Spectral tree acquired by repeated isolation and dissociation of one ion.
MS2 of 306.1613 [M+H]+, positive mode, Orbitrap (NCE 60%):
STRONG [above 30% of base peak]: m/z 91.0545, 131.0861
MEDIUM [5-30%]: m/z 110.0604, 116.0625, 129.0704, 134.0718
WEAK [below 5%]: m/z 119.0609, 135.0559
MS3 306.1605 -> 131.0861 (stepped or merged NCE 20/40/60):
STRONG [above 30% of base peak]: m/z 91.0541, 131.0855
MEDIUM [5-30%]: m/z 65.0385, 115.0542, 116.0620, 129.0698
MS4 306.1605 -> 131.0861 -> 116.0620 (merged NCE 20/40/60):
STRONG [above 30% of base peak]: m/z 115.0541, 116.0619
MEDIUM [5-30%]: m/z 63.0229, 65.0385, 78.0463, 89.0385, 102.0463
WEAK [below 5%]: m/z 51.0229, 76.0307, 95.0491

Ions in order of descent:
C19H20N3O+ -(C9H9N3O)-> C10H11+ -(CH3)-> C9H8+
Formula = C19H19N3O
Smiles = Cc1cccnc1-c1noc(CC2CCCc3ccccc32)n1
